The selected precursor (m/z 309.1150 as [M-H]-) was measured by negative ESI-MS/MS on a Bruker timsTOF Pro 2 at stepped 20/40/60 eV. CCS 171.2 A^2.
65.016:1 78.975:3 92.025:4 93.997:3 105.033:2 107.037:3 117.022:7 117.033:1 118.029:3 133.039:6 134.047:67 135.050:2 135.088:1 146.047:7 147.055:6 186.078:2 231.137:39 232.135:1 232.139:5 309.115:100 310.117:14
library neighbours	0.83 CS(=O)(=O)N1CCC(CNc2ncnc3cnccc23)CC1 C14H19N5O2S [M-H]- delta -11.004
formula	C12H18N6O2S
fragments	231.137 C11H15N6-, 134.047 C5H4N5-, 117.022 C5HN4-
groups	sulfonamide; piperidine; pyrazole; pyrimidine
smiles	S(C)(=O)(=O)N1CCC(CNc2ncnc3[nH]ncc23)CC1
